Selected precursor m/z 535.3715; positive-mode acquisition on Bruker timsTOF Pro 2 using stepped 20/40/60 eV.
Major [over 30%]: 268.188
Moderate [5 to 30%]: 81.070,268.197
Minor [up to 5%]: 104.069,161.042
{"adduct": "[2M+H]+", "formula": "C15H25NO3", "fragments": "268.188 C15H26NO3+; 104.069 C4H10NO2+; 81.070 C6H9+", "smiles": "O=C(C1CCC2CCCCC2C1)N1CC(O)(CO)C1"}
